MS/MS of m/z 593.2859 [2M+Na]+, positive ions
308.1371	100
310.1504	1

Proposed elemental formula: C16H19N3O2. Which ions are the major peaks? 308.1371 C16H19N3NaO2+. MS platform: Bruker timsTOF Pro 2. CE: 60 eV. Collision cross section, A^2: 253.5.
